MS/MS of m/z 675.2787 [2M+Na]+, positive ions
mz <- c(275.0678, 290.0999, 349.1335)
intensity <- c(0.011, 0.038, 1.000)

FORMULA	C16H20F2N2O3
FRAGMENTS	349.1335 C16H20F2N2NaO3+
INSTRUMENT	Bruker timsTOF Pro 2
COLLISION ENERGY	60 eV
CCS	236.4
